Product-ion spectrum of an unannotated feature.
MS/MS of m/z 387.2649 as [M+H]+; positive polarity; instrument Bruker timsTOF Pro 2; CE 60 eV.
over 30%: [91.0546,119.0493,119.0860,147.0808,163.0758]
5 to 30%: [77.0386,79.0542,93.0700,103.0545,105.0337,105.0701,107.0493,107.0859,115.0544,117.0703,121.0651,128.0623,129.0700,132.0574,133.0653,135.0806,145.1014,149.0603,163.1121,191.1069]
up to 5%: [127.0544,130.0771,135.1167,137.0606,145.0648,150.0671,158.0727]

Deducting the [M+H]+ adduct from the precursor gives 387.2649 - 1.0073 = 386.2576 Da.
31 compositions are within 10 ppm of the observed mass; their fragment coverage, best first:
C23H34N2O3 +1.8 ppm, 98%
C17H35N6O2P +4.4 ppm, 96%
C16H31FN8O2 +5.8 ppm, 96%
C16H34N8OS 0.0 ppm, 94%
C19H30N8O +8.7 ppm, 88%
Assigned: C23H34N2O3; ppm error +1.8; rings + double bonds 8.
Consistent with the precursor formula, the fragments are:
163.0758 C10H11O2+, loss of C13H24N2O
147.0808 C10H11O+, loss of C13H24N2O2
135.0806 C9H11O+, loss of C14H24N2O2
121.0651 C8H9O+, loss of C15H26N2O2
119.0860 C9H11+, loss of C14H24N2O3
119.0493 C8H7O+, loss of C15H28N2O2
117.0703 C9H9+, loss of C14H26N2O3
103.0545 C8H7+, loss of C15H28N2O3
91.0546 C7H7+, loss of C16H28N2O3; benzyl/tropylium
Which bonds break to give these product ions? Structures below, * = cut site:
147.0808 *Cc1cc2c(cc1*)CC(C)O2
135.0806 *c1cc2c(cc1*)OC(C)C2
Verdict: 1-({1-[(5-ethoxy-2-methyl-2,3-dihydro-1-benzofuran-6-yl)methyl]piperidin-4-yl}methyl)piperidin-2-one, formula C23H34N2O3, SMILES CCOc1cc2c(cc1CN1CCC(CN3CCCCC3=O)CC1)OC(C)C2.
